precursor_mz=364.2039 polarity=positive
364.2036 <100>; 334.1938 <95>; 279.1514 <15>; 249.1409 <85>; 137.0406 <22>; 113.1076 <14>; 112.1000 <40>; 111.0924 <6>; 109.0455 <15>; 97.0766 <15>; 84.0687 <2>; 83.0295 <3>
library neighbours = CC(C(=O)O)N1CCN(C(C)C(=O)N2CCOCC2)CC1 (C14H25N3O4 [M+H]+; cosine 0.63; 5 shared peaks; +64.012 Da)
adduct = [M+H]+
candidate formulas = C21H30ClNO2 (+0.3 ppm), C19H26FN3O3 (+2.2 ppm), C19H29N3O2S (-3.9 ppm), C16H28ClF2N5 (-9.7 ppm); 42 CHNOPSFCl formulas within 10 ppm
formula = C19H26FN3O3
fragments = 334.1938 C18H25FN3O2+; 279.1514 C15H20FN2O2+; 249.1409 C14H18FN2O+; 137.0406 C8H6FO+; 112.1000 C6H12N2+
groups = amide, tertiary amine, benzene ring, piperazine, aryl fluoride
smiles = CC(C(=O)NC1CC1)N1CCN(Cc2cc(F)cc3c2OCOC3)CC1
instrument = Bruker timsTOF Pro 2
collision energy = 20/40/60 eV combined
ccs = 184.5
